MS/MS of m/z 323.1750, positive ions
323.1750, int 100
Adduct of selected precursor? [M+H]+
How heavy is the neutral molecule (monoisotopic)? 322.1681
Candidate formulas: C17H26ClF3 (+0.7 ppm), C20H22N2O2 (-1.3 ppm), C12H24ClFN6O (-2.1 ppm), C15H25F3N2S (-4.1 ppm); 15 CHNOPSFCl formulas within 5 ppm
What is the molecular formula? C20H22N2O2
Unsaturation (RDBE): 11
Which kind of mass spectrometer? Orbitrap ID-X
Collision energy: NCE 20%
